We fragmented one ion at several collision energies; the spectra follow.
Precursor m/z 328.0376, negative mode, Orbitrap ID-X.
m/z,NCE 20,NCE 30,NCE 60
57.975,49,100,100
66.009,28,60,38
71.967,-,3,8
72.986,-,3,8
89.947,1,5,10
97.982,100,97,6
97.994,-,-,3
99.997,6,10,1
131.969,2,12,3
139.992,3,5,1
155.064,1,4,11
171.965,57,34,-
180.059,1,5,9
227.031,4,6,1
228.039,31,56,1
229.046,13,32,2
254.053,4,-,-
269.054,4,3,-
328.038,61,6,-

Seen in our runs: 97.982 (C2N3S-) tops the low-energy scan, 57.975 (CNS-) tops the high-energy scan.
What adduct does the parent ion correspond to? [M-H]-. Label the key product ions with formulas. 229.046 C9H13N2OS2-; 171.965 C4H2N3OS2-; 155.064 C7H11N2S-; 131.969 C2H2N3S2-; 99.997 C2H2N3S-; 97.982 C2N3S-; 57.975 CNS-. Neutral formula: C11H15N5OS3. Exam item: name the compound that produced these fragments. 2-[(5-amino-1,3,4-thiadiazol-2-yl)sulfanyl]-N-(4-tert-butyl-1,3-thiazol-2-yl)acetamide. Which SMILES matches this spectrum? CC(C)(C)c1csc(NC(=O)CSc2nnc(N)s2)n1.
